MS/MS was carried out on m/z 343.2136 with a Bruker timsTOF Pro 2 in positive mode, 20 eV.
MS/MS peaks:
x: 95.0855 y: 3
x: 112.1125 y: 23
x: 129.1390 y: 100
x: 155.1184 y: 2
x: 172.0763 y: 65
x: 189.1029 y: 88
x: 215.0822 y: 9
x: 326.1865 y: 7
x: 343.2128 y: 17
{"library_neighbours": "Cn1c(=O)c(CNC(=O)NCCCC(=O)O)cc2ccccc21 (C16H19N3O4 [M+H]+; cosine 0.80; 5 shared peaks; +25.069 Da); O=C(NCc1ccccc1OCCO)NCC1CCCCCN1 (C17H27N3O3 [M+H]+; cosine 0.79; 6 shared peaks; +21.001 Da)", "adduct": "[M+H]+", "formula": "C19H26N4O2", "fragments": "215.0822 C12H11N2O2+; 189.1029 C11H13N2O+; 172.0763 C11H10NO+; 129.1390 C7H17N2+; 112.1125 C7H14N+", "smiles": "C(N)C(NC(=O)NCc1cc2ccccc2n(C)c1=O)C1CCCC1"}
